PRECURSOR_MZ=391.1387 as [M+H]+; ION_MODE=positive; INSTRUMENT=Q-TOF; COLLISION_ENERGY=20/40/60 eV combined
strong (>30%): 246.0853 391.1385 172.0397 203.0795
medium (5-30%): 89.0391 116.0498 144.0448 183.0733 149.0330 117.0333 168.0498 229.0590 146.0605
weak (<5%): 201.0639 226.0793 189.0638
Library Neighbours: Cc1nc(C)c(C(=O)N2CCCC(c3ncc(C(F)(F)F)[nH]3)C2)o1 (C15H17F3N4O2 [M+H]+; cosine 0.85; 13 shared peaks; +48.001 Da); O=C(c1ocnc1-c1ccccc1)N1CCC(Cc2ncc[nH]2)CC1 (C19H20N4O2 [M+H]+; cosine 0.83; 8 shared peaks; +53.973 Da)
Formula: C19H17F3N4O2
Fragments: 246.0853 C10H11F3N3O+; 203.0795 C9H10F3N2+; 172.0397 C10H6NO2+; 144.0448 C9H6NO+; 116.0498 C8H6N+
Smiles: O=C(c1ocnc1-c1ccccc1)N1CCCC(c2ncc(C(F)(F)F)[nH]2)C1
Name: 1-(4-phenyl-1,3-oxazole-5-carbonyl)-3-[5-(trifluoromethyl)-1H-imidazol-2-yl]piperidine
